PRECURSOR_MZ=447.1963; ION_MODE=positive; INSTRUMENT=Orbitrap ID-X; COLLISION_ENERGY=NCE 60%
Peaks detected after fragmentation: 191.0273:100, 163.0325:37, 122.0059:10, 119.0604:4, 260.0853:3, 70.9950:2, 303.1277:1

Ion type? [M+H]+. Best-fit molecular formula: C24H26N6OS. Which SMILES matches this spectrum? Cc1nc(-n2cccc2)sc1C(=O)N1CCN(CCn2ccnc2-c2ccccc2)CC1.
